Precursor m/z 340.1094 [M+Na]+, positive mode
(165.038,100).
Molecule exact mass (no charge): 317.1198. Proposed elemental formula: C16H19N3O2S. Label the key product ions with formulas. 165.038 C9H9OS+. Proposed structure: n1c(C2CCCN2C(=O)c2cc3c(s2)CCCC3)noc1C. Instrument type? Bruker timsTOF Pro 2. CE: 40 eV. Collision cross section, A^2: 187.7.
